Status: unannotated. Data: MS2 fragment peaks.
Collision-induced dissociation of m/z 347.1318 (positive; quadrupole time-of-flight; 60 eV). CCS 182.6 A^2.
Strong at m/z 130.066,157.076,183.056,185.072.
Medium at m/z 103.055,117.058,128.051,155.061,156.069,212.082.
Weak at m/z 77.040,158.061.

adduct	[M+H]+
formula	C17H16F2N4O2
smiles	O=C(CN1Cc2c(cnn2-c2ccccc2)C1=O)N1CC(C(F)F)C1
